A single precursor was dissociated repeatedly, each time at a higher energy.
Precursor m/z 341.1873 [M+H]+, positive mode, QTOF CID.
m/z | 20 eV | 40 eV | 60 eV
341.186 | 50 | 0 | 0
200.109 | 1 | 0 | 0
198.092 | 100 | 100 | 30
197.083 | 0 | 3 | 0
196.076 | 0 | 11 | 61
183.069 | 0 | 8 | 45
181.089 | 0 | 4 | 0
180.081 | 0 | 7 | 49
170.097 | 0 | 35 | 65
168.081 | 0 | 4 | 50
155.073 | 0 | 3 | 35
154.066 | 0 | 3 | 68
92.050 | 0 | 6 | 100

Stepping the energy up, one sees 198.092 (C13H12NO+) lose its lead to 92.050 (C6H6N+).
1. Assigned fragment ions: 198.092 C13H12NO+; 196.076 C13H10NO+; 183.069 C12H9NO+; 180.081 C13H10N+; 170.097 C12H12N+; 168.081 C12H10N+; 154.066 C11H8N+; 92.050 C6H6N+
2. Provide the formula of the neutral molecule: C20H24N2O3
3. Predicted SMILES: c1ccc(COc2cccc(CN3CCOCC34CCOC4)c2)nc1
